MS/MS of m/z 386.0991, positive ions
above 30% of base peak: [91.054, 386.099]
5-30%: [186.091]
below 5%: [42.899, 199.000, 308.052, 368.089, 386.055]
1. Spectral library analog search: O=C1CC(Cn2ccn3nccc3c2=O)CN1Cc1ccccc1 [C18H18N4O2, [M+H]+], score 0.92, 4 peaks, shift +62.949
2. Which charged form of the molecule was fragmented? [M+H]+
3. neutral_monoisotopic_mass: 385.0919
4. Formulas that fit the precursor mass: C19H19N3O2S2 (-0.1 ppm), C8H19ClF3N7O3S (+2.0 ppm), C17H24NO3PS2 (-4.4 ppm); 77 CHNOPSFCl formulas within 5 ppm
5. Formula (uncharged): C19H19N3O2S2
6. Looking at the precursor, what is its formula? C19H20N3O2S2+
7. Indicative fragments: 91.054 = benzyl/tropylium
8. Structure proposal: CSc1nc2ccsc2c(=O)n1CC1CC(=O)N(Cc2ccccc2)C1
9. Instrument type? Orbitrap ID-X
10. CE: NCE 20%
